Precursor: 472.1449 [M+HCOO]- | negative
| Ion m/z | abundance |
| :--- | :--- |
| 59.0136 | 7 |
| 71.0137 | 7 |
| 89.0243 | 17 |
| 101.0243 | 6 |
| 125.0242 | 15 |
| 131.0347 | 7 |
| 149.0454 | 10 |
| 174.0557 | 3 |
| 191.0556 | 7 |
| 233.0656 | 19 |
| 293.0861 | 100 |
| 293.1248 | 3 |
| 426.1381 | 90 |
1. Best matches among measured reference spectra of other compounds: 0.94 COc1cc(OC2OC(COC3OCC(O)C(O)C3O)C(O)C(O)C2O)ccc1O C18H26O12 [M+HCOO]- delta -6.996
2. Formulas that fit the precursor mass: C14H25F4NO9 (+0.4 ppm), C19H25NO10 (-2.7 ppm), C15H26F5NO5S (+3.5 ppm), C25H22N3O2P (+4.1 ppm); 92 CHNOPSFCl formulas within 5 ppm
3. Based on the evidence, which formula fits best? C19H25NO10
4. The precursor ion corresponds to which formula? C20H26NO12-
5. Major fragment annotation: 426.1381 C19H24NO10-; 293.0861 C11H17O9-; 233.0656 C9H13O7-; 149.0454 C5H9O5-; 131.0347 C5H7O4-; 125.0242 C6H5O3-; 89.0243 C3H5O3-; 71.0137 C3H3O2-
6. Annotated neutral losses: CH2O2 (formic acid from the adduct) to 426.1381
7. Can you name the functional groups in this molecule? alcohol; glycoside; benzene ring; indole
8. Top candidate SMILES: OCC1(O)COC(OCC2OC(Oc3c[nH]c4ccccc34)C(O)C(O)C2O)C1O
9. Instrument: Orbitrap ID-X
10. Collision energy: NCE 20
